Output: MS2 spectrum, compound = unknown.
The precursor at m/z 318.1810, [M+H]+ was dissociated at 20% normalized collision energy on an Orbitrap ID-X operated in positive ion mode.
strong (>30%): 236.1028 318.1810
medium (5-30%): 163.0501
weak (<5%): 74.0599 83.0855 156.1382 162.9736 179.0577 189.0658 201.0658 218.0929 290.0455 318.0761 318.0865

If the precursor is [M+H]+, then M = 318.1810 - 1.0073 = 317.1737 Da.
Within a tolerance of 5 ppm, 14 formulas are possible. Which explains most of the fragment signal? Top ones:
C15H25F2N3S 0.0 ppm, 67%
C17H23N3O3 -0.7 ppm, 87%
C8H25FN7O3P -1.0 ppm, 75%
C12H24ClN7O +2.0 ppm, 19%
m/z 156.1382 is explained by C17H23N3O3 as C9H18NO+; no subformula of C8H25FN7O3P matches it.
Selected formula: C17H23N3O3 (error -0.7 ppm, RDBE 8).
Major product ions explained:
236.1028 C11H14N3O3+, loss of C6H10
163.0501 C8H7N2O2+, loss of C9H17NO
Bond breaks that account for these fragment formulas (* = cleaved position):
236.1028 *NCC(O)COc1ccc(-c2nnco2)cc1
163.0501 *Oc1ccc(-c2nnco2)cc1
Taken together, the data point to OC(CNC1CCCCC1)COc1ccc(-c2nnco2)cc1 (C17H23N3O3).
